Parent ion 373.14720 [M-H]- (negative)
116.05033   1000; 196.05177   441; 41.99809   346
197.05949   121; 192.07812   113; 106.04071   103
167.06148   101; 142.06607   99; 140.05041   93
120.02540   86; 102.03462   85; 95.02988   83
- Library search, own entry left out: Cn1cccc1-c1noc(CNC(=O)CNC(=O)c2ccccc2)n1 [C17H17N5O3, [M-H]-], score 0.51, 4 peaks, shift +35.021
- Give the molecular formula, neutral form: C22H19FN4O
- Name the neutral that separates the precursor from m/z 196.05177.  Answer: C11H12FN
- Inferred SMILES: c1(C2CC2C(=O)NC(c2ccccc2F)c2nccn2C)ccc(C#N)cc1
- Instrument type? Orbitrap ID-X
- Collision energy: NCE 60%
